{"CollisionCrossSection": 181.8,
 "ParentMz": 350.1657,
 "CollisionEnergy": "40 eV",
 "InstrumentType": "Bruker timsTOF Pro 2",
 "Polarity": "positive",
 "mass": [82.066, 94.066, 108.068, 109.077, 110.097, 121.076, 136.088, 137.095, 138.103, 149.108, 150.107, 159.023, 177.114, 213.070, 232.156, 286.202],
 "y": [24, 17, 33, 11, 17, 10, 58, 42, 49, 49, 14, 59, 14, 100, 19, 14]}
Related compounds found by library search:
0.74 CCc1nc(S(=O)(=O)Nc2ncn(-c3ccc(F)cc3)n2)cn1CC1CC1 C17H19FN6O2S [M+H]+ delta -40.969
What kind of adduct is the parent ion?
[M+H]+
What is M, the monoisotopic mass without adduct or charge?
349.1572
Q: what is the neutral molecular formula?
C16H23N5O2S
Main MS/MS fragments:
213.070 C9H13N2O2S+; 149.108 C9H13N2+; 136.088 C7H10N3+
Write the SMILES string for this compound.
c1(N(C)S(=O)(=O)c2cn(CC3CC3)c(CC)n2)nc(C)cc(C)n1
